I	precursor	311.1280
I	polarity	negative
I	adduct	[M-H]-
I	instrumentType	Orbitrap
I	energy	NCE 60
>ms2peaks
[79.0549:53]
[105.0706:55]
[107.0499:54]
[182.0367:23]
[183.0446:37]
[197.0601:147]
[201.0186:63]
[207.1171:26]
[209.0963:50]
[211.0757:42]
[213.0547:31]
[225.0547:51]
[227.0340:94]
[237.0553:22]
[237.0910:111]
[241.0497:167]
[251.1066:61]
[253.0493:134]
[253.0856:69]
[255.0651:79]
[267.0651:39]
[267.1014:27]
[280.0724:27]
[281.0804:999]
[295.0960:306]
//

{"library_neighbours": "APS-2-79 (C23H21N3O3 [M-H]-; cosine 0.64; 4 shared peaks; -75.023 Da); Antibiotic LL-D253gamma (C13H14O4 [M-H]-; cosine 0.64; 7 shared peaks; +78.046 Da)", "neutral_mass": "312.1362", "candidate_formulas": "C20H21FS (+1.5 ppm), C9H18F2N6O4 (-1.5 ppm), C19H20O4 (-2.8 ppm), C10H22FN4O4P (-3.2 ppm); 18 CHNOPSFCl formulas within 5 ppm", "formula": "C19H20O4", "class": "Coumarins and derivatives / Pyranocoumarins", "groups": "phenol, benzene ring", "smiles": "c1(=O)ccc2c(O)c3c(c(C(C)(C)C=C)c2o1)OC(C)(C)C=C3", "name": "nor-Dentatin", "reported_from": "Clausena excavata, Citrus trifoliata, among others"}
